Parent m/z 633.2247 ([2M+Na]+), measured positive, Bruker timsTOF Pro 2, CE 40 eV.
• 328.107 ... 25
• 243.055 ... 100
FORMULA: C15H16FN3O3
